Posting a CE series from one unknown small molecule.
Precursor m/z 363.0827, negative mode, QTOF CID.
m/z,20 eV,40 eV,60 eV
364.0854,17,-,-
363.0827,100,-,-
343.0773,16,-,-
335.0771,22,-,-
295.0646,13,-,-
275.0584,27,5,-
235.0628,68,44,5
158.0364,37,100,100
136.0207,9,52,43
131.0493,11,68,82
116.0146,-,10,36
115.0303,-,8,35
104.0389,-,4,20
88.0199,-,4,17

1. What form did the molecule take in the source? [M-H]-
2. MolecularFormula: C15H11F3N6O2
3. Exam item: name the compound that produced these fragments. N-[3-(1H-1,2,3,4-tetrazol-1-yl)phenyl]-2-(2,2,2-trifluoroethoxy)pyridine-3-carboxamide
4. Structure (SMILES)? n1cccc(C(=O)Nc2cccc(-n3cnnn3)c2)c1OCC(F)(F)F
